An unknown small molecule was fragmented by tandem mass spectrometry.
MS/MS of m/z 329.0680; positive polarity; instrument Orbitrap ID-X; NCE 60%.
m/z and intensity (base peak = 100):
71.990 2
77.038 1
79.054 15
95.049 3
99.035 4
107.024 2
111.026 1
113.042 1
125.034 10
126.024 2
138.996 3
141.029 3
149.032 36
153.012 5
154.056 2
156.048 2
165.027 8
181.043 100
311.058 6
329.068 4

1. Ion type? [M+H]+
2. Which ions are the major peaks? 311.058 C13H10F3N4S+, 181.043 C8H9N2OS+, 153.012 C6H5N2OS+, 149.032 C5H4F3N2+, 138.996 C5H3N2OS+
3. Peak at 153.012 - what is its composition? C6H5N2OS+
4. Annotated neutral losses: H2O (water) to 311.058
5. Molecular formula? C13H11F3N4OS
6. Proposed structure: O=C(Nc1nc2c(s1)CCCC2)c1nccc(C(F)(F)F)n1
